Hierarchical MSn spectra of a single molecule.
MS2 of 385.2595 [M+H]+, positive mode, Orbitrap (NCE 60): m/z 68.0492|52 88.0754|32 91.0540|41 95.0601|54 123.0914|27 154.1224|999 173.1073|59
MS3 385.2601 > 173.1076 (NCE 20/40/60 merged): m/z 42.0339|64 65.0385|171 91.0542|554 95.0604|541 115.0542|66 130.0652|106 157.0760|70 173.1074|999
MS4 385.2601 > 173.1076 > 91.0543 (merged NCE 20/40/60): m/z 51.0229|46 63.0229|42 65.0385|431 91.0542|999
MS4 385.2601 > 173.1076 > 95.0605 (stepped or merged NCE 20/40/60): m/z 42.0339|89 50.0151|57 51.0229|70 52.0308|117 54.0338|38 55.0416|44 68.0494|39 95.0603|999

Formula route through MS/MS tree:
C22H33N4O2+ -(C11H20N2O2)-> C11H13N2+ -(C4H6N2)-> C7H7+
Which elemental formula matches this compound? C22H32N4O2
Which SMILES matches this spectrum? Cn1nccc1C1=CC2CCC(C1)N2C(=O)CC1(N2CCOCC2)CCCC1
